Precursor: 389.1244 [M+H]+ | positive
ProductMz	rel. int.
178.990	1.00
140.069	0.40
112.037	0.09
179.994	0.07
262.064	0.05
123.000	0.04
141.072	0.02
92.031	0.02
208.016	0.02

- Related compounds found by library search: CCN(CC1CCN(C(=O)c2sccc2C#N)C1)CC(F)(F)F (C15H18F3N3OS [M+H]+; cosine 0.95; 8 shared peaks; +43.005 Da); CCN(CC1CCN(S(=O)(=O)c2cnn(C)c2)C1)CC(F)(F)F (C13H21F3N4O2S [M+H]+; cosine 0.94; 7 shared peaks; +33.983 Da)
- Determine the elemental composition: C18H20ClF3N2O2
- Write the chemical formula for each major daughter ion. 178.990 C9H4ClO2+; 140.069 C5H9F3N+; 112.037 C3H5F3N+
- Identify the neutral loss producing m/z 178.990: C9H17F3N2
- Sum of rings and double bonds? 8
- What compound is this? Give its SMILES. CCN(CC1CCN(C(=O)c2cc3cc(Cl)ccc3o2)C1)CC(F)(F)F
- Name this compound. {[1-(5-chloro-1-benzofuran-2-carbonyl)pyrrolidin-3-yl]methyl}(ethyl)(2,2,2-trifluoroethyl)amine
- Which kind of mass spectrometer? Bruker timsTOF Pro 2
- Energy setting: 40 eV
- Collision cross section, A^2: 185.9
